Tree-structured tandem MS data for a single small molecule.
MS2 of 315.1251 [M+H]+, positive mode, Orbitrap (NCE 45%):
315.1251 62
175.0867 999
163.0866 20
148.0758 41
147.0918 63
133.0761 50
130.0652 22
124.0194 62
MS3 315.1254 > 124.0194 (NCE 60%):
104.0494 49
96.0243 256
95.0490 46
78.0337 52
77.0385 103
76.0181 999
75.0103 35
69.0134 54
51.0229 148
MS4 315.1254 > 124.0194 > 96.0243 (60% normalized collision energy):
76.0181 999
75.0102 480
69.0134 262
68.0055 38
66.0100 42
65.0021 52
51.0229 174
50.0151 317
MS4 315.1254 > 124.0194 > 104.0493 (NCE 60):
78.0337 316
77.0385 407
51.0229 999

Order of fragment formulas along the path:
C16H16FN4O2+ -(C10H13N3O)-> C6H3FNO+ -(CO)-> C5H3FN+
1. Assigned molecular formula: C16H15FN4O2
2. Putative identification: 5-fluoro-N-{[5-(2-oxopyrrolidin-1-yl)pyridin-3-yl]methyl}pyridine-3-carboxamide
3. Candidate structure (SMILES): O=C(NCc1cncc(N2CCCC2=O)c1)c1cncc(F)c1
